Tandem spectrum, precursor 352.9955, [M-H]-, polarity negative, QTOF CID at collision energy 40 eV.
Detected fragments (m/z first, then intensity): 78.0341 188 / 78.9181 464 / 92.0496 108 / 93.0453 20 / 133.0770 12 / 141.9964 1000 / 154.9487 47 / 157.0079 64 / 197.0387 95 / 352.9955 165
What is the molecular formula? C14H15BrN2O2S
Structure, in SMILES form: CC(C)(NS(=O)(=O)c1cccnc1)c1ccc(Br)cc1
